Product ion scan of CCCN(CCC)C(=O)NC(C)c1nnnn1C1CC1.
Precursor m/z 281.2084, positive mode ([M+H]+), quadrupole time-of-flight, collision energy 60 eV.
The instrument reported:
70.029:100 77.041:4 85.040:17 102.127:6
CCS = 168.3
